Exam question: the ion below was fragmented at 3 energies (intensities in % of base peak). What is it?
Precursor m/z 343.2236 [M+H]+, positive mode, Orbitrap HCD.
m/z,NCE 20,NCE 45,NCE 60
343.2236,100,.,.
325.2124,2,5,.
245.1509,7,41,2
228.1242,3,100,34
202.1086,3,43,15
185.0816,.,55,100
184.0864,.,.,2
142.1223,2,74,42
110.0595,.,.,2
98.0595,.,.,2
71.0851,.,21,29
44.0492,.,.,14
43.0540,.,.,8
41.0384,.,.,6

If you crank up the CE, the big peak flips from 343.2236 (C18H27N6O+) to 185.0816 (C10H9N4+).
1. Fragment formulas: 245.1509 C12H17N6+; 228.1242 C12H14N5+; 202.1086 C10H12N5+; 185.0816 C10H9N4+; 142.1223 C8H16NO+; 71.0851 C5H11+; 44.0492 C2H6N+
2. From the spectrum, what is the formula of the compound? C18H26N6O
3. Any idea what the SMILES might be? CCC(CC)C(=O)NCCNc1ccc(Nc2cccc(C)n2)nn1
